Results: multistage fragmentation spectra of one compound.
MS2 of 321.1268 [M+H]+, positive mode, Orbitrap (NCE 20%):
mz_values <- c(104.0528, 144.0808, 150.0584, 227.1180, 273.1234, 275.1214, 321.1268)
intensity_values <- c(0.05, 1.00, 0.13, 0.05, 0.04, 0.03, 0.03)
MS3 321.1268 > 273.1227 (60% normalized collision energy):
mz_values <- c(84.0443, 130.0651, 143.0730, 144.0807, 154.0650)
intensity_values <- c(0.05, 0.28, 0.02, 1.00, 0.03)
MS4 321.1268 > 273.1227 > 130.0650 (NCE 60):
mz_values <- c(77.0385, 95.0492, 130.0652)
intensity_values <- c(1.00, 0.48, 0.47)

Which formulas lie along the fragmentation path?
C16H21N2O3S+ -(CH4S)-> C15H17N2O3+ -(C6H9NO3)-> C9H8N+
Q: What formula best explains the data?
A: C16H20N2O3S
Q: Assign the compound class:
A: Organic acids and derivatives / Carboxylic acids and derivatives
Q: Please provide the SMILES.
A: C(=O)(Cc1c(C)[nH]c2ccccc12)NC(CCSC)C(=O)O
Q: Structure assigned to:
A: N-[(2-methyl-1H-indol-3-yl)acetyl]-L-methionine
